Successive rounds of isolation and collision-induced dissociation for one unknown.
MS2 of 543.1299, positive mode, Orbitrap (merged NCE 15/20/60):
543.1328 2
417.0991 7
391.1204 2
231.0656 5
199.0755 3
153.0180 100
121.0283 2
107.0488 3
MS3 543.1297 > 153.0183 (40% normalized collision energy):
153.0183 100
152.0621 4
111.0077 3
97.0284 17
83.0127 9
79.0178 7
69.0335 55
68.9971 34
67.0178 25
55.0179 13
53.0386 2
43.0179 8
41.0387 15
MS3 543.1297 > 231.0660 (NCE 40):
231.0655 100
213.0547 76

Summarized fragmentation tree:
C30H23O10+ -(C23H18O6)-> C7H5O4+
C30H23O10+ -(C17H12O6)-> C13H11O4+
Q: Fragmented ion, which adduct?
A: [M+H]+
Q: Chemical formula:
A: C30H22O10
Q: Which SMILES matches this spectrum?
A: O=C1c2c(O)cc(O)cc2OC(c2ccc(O)cc2)C1C1C(=O)c2c(O)cc(O)cc2OC1c1ccc(O)cc1
Q: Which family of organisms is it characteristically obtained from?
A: Thymelaeaceae
